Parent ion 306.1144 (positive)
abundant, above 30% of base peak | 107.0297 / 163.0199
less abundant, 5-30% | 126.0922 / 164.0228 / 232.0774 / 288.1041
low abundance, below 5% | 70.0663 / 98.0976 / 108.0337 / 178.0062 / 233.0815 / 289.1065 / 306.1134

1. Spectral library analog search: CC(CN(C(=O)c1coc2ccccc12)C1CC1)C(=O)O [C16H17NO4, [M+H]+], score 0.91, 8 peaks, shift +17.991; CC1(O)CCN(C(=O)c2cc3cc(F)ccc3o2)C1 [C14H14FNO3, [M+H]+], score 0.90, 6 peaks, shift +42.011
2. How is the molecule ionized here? [M+H]+
3. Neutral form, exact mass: 305.1063
4. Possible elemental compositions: C8H18ClF2N5O3 (+1.6 ppm), C16H16FNO4 (+2.6 ppm), C13H21Cl2N3O (+3.1 ppm); 42 CHNOPSFCl formulas within 10 ppm
5. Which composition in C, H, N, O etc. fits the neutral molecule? C16H16FNO4
6. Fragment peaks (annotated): 288.1041 C16H15FNO3+; 232.0774 C13H11FNO2+; 163.0199 C9H4FO2+; 126.0922 C7H12NO+; 107.0297 C7H4F+
7. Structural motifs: carboxylic acid; amide; benzene ring; furan; aryl fluoride
8. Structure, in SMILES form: CC(CN(C(=O)c1cc2cc(F)ccc2o1)C1CC1)C(=O)O
9. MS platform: Bruker timsTOF Pro 2
10. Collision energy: stepped 20/40/60 eV
11. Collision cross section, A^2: 166.9
